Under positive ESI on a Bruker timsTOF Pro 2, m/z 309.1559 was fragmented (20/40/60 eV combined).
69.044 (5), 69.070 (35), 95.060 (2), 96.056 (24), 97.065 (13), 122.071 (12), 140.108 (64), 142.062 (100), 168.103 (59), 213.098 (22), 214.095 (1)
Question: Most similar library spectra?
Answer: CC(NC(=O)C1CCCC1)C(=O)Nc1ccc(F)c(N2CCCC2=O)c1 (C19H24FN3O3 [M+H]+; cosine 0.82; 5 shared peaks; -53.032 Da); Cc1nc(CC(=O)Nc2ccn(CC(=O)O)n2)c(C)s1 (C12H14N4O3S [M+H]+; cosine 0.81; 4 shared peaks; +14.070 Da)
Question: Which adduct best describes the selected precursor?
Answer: [M+H]+
Question: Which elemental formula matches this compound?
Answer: C14H20N4O4
Question: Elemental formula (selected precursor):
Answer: C14H21N4O4+
Question: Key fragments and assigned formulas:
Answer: 213.098 C8H13N4O3+; 168.103 C9H14NO2+; 142.062 C5H8N3O2+; 140.108 C8H14NO+; 122.071 C6H8N3+; 97.065 C6H9O+; 96.056 C4H6N3+; 69.070 C5H9+
Question: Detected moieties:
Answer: carboxylic acid, amide, pyrazole
Question: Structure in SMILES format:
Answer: CC(NC(=O)C1CCCC1)C(=O)Nc1cnn(CC(=O)O)c1
